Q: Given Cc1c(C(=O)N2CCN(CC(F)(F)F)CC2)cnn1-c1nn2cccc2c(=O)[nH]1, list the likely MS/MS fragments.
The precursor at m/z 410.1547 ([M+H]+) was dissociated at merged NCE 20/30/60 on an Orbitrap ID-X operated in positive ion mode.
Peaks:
# STRONG (over 30%)
242.067 / 134.034
# MEDIUM (5 to 30%)
109.039
# WEAK (up to 5%)
106.040 / 410.155 / 79.029 / 94.028
